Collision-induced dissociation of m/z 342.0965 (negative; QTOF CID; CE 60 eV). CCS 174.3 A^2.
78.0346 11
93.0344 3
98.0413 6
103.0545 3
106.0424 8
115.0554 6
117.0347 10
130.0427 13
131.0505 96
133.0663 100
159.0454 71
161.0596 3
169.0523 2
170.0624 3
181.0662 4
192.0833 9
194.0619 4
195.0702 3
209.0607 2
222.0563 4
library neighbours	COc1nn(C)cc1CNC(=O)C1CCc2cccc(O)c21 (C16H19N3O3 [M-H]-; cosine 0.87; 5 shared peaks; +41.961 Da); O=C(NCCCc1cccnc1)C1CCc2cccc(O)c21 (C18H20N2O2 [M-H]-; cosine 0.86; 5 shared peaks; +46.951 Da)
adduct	[M-H]-
neutral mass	343.1031
candidate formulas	C16H16F3NO4 (+1.8 ppm), C11H17ClF3N5O2 (+4.3 ppm), C16H19F2NO3S (-4.6 ppm), C10H15FN9O2P (-9.5 ppm); 71 CHNOPSFCl formulas within 10 ppm
formula	C16H16F3NO4
groups	carboxylic acid; amide; benzene ring; pyrrolidine; trifluoromethyl
smiles	O=C(C1CCOc2ccccc21)N1CCC(C(=O)O)(C(F)(F)F)C1
